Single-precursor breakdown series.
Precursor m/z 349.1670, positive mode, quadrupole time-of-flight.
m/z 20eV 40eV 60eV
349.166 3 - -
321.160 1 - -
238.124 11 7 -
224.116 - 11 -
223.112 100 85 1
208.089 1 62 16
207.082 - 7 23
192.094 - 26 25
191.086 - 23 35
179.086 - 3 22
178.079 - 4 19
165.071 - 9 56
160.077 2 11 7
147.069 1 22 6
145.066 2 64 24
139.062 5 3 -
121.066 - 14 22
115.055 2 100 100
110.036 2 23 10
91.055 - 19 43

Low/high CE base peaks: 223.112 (C16H15O+) / 115.055 (C9H7+).
{"adduct": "[M+H]+", "fragments": "238.124 C16H16NO+; 223.112 C16H15O+; 207.082 C15H11O+; 192.094 C15H12+; 191.086 C15H11+; 179.086 C14H11+; 178.079 C14H10+; 165.071 C13H9+", "formula": "C20H20N4O2", "smiles": "COc1ccc2c(c1)CN(C(=O)c1n[nH]nc1C)C(c1ccccc1)C2", "name": "7-methoxy-2-(5-methyl-2H-1,2,3-triazole-4-carbonyl)-3-phenyl-1,2,3,4-tetrahydroisoquinoline"}
